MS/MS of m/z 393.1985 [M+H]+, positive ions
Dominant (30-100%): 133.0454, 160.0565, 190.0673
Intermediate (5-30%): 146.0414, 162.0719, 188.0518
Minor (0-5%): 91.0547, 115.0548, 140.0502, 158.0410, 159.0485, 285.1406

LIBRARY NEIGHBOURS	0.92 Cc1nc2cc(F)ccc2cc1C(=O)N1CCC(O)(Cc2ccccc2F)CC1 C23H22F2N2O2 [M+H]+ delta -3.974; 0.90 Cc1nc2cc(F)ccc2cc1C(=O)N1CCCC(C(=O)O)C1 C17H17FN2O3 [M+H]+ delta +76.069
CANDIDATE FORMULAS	C17H30F5O2P (+2.2 ppm), C24H25FN2O2 (+3.1 ppm), C14H23F3N8O2 (+4.1 ppm), C16H32F3O5P (-6.9 ppm), C17H30FN2O5P (+9.1 ppm); 85 CHNOPSFCl formulas within 10 ppm
FORMULA	C24H25FN2O2
SMILES	Cc1nc2cc(F)ccc2cc1C(=O)N1CCC(CO)(Cc2ccccc2)CC1
INSTRUMENT	Bruker timsTOF Pro 2
COLLISION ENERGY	60 eV
CCS	198.0
